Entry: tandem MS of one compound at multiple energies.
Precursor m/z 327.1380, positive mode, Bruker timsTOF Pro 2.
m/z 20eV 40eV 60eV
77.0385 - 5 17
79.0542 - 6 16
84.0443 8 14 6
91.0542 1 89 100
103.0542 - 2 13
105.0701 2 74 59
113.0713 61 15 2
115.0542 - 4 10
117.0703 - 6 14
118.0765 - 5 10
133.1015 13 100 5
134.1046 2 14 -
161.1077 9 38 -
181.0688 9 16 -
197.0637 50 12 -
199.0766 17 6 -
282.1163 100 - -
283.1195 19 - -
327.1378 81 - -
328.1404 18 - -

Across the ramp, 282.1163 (C14H20NO3S+) is the base peak at the low end and 91.0542 (C7H7+) at the high end.
1. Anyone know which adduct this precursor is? [M+H]+
2. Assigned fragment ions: 282.1163 C14H20NO3S+, 197.0637 C10H13O2S+, 181.0688 C10H13OS+, 133.1015 C10H13+, 117.0703 C9H9+, 115.0542 C9H7+, 113.0713 C5H9N2O+, 105.0701 C8H9+
3. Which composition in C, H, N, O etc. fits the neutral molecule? C15H22N2O4S
4. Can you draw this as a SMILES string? CCC(C)c1ccc(S(=O)(=O)N2CCC(O)(C(N)=O)C2)cc1
